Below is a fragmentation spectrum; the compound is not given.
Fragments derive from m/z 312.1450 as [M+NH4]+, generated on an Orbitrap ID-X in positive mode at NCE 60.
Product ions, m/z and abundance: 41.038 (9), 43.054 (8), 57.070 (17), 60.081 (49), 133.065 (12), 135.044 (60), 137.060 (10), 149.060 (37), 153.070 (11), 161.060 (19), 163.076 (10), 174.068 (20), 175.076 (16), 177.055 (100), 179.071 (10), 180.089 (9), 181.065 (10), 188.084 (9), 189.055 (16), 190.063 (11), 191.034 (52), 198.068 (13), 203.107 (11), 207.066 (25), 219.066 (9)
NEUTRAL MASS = 294.1103
PRECURSOR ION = C15H22NO6+
FRAGMENTS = 207.066 C11H11O4+, 191.034 C10H7O4+, 177.055 C10H9O3+, 149.060 C9H9O2+, 135.044 C8H7O2+
DIAGNOSTIC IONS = 57.070 = butyl cation
FORMULA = C15H18O6
RDBE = 7
CLASS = Isocoumarins and derivatives
GROUPS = phenol; alcohol; methoxy; benzene ring
SMILES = COc1cc(O)c2c(=O)oc(CC(O)CC(C)O)cc2c1
NAME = 3-(2,4-dihydroxypentyl)-8-hydroxy-6-methoxyisochromen-1-one
